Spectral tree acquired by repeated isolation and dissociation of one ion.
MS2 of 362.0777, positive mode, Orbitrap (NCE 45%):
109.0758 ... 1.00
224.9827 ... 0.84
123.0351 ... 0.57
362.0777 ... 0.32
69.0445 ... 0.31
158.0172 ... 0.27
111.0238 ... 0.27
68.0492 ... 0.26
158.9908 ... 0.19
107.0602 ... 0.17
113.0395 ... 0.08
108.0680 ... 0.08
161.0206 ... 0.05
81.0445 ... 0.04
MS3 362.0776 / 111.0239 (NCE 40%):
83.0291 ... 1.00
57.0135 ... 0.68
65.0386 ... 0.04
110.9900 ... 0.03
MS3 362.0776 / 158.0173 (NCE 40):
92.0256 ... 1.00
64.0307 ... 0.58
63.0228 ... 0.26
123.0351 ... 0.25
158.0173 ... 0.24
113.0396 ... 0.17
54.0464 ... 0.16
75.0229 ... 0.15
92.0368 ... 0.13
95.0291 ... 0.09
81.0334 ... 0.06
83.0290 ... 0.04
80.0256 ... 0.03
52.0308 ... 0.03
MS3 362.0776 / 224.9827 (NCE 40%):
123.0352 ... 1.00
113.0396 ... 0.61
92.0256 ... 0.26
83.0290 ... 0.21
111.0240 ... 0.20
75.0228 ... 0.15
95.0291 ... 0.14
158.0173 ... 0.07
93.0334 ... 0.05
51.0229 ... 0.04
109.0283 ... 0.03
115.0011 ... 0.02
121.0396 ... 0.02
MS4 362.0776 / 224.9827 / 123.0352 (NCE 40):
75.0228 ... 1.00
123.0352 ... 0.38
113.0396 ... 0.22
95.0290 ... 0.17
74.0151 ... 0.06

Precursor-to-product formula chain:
C14H15F3N3O3S+, minus C7H11N3 gives C7H4F3O3S+
{"adduct": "[M+H]+", "formula": "C14H14F3N3O3S", "name": "1-({1-[2-(trifluoromethoxy)benzenesulfonyl]azetidin-3-yl}methyl)-1H-imidazole", "smiles": "O=S(=O)(c1ccccc1OC(F)(F)F)N1CC(Cn2ccnc2)C1"}
